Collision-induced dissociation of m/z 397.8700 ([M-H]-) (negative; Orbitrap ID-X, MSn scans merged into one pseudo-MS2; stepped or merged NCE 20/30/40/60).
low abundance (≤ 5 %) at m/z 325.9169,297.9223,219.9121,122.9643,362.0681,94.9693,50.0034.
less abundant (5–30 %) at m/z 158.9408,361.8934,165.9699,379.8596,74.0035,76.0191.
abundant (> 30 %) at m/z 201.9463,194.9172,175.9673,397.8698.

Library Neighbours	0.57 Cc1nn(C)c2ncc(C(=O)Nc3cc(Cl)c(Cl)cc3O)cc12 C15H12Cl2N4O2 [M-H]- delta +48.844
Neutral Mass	398.8790
Formula	C13H6Cl5NO3
Fragments	201.9463 C7H2Cl2NO2-; 194.9172 C6H2Cl3O-; 175.9673 C6H4Cl2NO-
Groups	amide, phenol, benzene ring, aryl chloride
Smiles	O=C(Nc1cc(Cl)cc(Cl)c1O)c1c(O)c(Cl)cc(Cl)c1Cl
Name	Oxyclozanide
